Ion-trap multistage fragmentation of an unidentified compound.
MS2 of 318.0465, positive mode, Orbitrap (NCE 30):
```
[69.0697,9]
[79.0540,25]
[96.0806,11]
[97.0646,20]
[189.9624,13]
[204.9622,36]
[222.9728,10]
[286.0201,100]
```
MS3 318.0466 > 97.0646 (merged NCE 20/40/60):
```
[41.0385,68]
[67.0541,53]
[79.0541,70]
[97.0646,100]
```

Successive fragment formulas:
C12H16NO5S2+ -(C6H7NO4S2)-> C6H9O+
Question: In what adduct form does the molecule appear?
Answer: [M+H]+
Question: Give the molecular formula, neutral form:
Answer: C12H15NO5S2
Question: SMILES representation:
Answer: COC(=O)c1sccc1S(=O)(=O)N1C2CCC1COC2
